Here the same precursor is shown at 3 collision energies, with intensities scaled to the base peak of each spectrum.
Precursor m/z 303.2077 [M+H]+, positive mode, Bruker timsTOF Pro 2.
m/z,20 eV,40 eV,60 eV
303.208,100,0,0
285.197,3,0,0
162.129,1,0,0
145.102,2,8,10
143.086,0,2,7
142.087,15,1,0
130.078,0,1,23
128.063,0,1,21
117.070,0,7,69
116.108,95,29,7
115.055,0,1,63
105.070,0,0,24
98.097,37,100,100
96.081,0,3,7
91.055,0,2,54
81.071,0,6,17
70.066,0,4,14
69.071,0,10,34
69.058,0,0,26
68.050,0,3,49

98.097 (C6H12N+) becomes the base peak at high energy, while 303.208 (C18H27N2O2+) holds that role at low energy.
Question: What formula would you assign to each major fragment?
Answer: 145.102 C11H13+, 142.087 C7H12NO2+, 130.078 C10H10+, 128.063 C10H8+, 117.070 C9H9+, 116.108 C6H14NO+, 115.055 C9H7+, 105.070 C8H9+
Question: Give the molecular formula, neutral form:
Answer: C18H26N2O2
Question: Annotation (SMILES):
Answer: O=C(NCCC1Cc2ccccc2C1)N1CCC(C(C)O)C1
